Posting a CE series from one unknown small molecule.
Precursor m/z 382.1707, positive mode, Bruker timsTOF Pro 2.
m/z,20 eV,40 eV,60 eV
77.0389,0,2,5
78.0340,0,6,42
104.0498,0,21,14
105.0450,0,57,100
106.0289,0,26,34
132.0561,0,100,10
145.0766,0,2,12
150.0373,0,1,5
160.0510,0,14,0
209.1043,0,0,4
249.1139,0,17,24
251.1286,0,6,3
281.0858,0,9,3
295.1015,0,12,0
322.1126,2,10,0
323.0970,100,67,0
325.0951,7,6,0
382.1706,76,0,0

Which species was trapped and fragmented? [M+H]+
Determine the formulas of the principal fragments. 323.0970 C17H15N4OS+; 295.1015 C16H15N4S+; 249.1139 C15H13N4+; 78.0340 C5H4N+
Formula: C20H23N5OS
Can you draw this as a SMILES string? C(=O)(CSc1nnc(-c2cccnc2)n1-c1ccc(C)cc1C)NC(C)C
